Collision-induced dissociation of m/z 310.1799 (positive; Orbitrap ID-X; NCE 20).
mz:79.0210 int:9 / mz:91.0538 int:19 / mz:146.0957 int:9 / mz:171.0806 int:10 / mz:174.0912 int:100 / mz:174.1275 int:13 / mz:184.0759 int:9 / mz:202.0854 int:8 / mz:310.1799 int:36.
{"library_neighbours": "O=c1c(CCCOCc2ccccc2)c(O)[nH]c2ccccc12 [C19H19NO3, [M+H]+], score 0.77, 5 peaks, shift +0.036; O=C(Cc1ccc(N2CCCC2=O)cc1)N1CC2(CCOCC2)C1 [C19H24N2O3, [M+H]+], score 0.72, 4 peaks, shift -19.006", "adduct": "[M+H]+", "formula": "C20H23NO2", "diagnostic_ions": "91.0538 = benzyl/tropylium", "smiles": "CCCOc1ccc(C2CC(=O)Nc3cc(C)c(C)cc32)cc1"}
